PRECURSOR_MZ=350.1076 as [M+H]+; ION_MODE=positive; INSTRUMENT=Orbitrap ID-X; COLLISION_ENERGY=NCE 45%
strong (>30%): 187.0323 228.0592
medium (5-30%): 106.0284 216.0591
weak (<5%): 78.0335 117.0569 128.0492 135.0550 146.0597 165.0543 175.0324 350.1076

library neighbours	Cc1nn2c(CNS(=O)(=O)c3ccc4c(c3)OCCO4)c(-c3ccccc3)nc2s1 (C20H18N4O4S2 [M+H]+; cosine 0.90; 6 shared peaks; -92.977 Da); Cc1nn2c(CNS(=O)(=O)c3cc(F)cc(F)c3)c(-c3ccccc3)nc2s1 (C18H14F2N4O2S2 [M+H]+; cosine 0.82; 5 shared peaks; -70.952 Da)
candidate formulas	C18H15N5OS (+1.7 ppm), C11H25Cl2N3O3S (+2.7 ppm), C10H19F3N3O5P (-3.2 ppm), C10H19N7O3S2 (+3.6 ppm); 40 CHNOPSFCl formulas within 5 ppm
formula	C18H15N5OS
fragments	228.0592 C12H10N3S+; 216.0591 C11H10N3S+; 106.0284 C6H4NO+
rdbe	14
name	N-({2-METHYL-6-PHENYLIMIDAZO[2,1-B][1,3,4]THIADIAZOL-5-YL}METHYL)PYRIDINE-3-CARBOXAMIDE
smiles	Cc1nn2c(CNC(=O)c3cccnc3)c(-c3ccccc3)nc2s1
